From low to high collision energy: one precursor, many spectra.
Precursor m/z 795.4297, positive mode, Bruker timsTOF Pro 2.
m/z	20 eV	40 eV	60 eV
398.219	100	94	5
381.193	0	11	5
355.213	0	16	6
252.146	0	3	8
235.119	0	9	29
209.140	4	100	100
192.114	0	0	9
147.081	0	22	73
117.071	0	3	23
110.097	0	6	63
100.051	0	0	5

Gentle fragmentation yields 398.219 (C21H28N5O3+) as the main ion, while stronger fragmentation makes 209.140 (C10H17N4O+) the main ion.
Question: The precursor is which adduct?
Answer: [2M+H]+
Question: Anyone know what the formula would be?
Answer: C21H27N5O3
Question: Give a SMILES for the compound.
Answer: Cn1c(C2C(C3CC3)CCN2C(=O)NCc2cccc3c2CCOC3)n[nH]c1=O
